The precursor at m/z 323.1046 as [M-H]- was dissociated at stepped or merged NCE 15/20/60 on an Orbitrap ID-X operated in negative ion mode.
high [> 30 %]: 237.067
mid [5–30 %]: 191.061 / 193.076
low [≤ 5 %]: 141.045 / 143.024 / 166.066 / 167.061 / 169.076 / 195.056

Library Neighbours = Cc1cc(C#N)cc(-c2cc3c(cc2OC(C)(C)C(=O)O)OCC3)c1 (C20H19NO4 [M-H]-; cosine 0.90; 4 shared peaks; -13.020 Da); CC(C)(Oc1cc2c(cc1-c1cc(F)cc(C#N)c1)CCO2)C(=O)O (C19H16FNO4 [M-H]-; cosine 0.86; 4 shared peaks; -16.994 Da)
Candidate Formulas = C13H19F3N2O2S (-0.2 ppm), C18H16N2O4 (+2.7 ppm), C16H13FN6O (-5.0 ppm); 29 CHNOPSFCl formulas within 5 ppm
Formula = C18H16N2O4
Precursor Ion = C18H15N2O4-
Fragments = 237.067 C14H9N2O2-, 193.076 C13H9N2-, 191.061 C13H7N2-, 167.061 C11H7N2-, 166.066 C12H8N-
Smiles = CC(C)(Oc1cc2c(cc1-c1cncc(C#N)c1)CCO2)C(=O)O
